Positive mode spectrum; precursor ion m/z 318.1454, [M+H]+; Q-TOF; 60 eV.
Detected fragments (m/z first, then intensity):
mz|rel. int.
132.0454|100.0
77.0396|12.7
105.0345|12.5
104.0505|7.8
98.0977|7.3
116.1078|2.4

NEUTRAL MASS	317.1376
PRECURSOR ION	C16H20N3O4+
FRAGMENTS	105.0345 C7H5O+, 104.0505 C7H6N+, 98.0977 C6H12N+, 77.0396 C6H5+
DIAGNOSTIC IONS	77.0396 = phenyl
FORMULA	C16H19N3O4
RDBE	9
GROUPS	amide; alcohol; benzene ring; piperidine; pyrimidine
SMILES	C1CN(C(=O)Cn2c(=O)[nH]c(=O)c3ccccc32)CC(C)C1O
